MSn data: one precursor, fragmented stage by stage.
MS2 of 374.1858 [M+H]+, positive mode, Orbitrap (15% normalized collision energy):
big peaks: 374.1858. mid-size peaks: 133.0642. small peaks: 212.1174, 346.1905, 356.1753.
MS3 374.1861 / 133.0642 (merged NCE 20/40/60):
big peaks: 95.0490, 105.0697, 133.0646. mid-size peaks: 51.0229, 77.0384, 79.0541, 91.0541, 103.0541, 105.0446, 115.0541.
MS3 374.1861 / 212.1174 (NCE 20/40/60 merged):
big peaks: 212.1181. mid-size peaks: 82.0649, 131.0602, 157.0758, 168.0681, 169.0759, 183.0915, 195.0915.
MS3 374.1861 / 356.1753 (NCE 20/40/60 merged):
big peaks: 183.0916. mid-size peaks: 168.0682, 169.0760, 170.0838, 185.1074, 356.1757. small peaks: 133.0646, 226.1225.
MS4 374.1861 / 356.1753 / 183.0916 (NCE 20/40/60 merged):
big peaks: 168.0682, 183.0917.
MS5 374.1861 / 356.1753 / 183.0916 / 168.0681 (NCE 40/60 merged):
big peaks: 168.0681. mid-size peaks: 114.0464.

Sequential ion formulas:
C23H24N3O2+, minus C14H15N3O gives C9H9O+
C23H24N3O2+, minus C10H10O2 gives C13H14N3+
C23H24N3O2+, minus H2O gives C23H22N3O+, minus C11H11NO gives C12H11N2+, minus CH3 gives C11H8N2+
Which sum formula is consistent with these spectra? C23H23N3O2. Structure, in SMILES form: O=C(C1OCCc2ccccc21)N1CCC(c2ccc3cccnc3n2)CC1. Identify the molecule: 2-[1-(3,4-dihydro-1H-2-benzopyran-1-carbonyl)piperidin-4-yl]-1,8-naphthyridine.
